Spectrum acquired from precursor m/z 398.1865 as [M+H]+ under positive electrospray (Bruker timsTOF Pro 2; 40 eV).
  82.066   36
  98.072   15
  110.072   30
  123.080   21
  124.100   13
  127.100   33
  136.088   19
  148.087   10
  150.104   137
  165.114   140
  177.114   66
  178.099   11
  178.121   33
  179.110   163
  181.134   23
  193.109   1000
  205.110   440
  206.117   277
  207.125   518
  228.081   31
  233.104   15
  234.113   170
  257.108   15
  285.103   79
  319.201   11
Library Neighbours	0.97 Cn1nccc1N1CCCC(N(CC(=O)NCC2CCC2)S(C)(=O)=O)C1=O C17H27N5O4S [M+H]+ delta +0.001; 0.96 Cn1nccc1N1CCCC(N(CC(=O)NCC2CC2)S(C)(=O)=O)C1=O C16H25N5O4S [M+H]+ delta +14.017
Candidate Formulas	C12H22F3N9O3 (-1.4 ppm), C17H27N5O4S (+2.1 ppm), C18H28N3O5P (+6.5 ppm); 86 CHNOPSFCl formulas within 10 ppm
Formula	C17H27N5O4S
Groups	amide, lactam, sulfonamide, pyrazole
Smiles	Cn1nccc1N1CCCC(N(CC(=O)NC2CCCC2)S(C)(=O)=O)C1=O
